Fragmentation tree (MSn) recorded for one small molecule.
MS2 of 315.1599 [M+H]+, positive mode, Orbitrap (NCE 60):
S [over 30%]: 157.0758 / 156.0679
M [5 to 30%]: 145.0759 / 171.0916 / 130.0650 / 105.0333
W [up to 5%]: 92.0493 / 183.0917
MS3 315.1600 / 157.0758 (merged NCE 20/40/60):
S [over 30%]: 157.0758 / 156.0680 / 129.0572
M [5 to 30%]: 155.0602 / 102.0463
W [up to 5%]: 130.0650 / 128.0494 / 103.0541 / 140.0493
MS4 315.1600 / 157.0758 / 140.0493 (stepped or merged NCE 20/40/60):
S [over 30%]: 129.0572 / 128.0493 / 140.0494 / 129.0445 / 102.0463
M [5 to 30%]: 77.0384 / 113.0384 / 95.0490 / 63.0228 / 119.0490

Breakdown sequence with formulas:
C20H19N4+, minus C10H10N2 gives C10H9N2+, minus H3N gives C10H6N+
Which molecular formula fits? C20H18N4
Tentative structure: Cc1nc2ccccc2n1C1CN(c2ccnc3ccccc23)C1
